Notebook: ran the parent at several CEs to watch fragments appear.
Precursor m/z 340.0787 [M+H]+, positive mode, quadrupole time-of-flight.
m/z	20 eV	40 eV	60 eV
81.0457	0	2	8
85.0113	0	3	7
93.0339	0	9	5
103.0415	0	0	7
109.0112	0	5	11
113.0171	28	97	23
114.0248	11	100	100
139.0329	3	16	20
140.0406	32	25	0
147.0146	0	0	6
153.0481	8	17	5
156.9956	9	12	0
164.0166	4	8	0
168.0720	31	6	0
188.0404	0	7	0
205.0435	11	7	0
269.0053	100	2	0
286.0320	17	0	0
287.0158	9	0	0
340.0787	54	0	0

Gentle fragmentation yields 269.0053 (C10H9N2O3S2+) as the main ion, while stronger fragmentation makes 114.0248 (C4H6N2S+) the main ion.
formula	C14H17N3O3S2
name	N-(cyclopropylmethyl)-4-[(5-methyl-1,3,4-thiadiazol-2-yl)methoxy]benzene-1-sulfonamide
smiles	Cc1nnc(COc2ccc(S(=O)(=O)NCC3CC3)cc2)s1
